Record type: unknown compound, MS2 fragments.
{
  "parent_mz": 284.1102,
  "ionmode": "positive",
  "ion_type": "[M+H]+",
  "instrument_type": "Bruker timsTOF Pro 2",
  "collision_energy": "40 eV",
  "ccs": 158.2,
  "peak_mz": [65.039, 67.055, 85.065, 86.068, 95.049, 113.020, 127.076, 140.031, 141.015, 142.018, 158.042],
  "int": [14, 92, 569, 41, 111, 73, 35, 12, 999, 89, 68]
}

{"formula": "C14H15F2NO3", "smiles": "COC(=O)CC(NC(=O)c1ccc(F)cc1F)C1CC1"}
